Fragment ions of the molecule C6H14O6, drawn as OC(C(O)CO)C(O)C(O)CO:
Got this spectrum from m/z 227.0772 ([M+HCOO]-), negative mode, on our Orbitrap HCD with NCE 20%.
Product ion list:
{"msms": [[71.0134, 2], [89.0240, 4], [101.0241, 9], [119.0347, 4], [130.9834, 2], [163.0610, 5], [181.0715, 100]]}
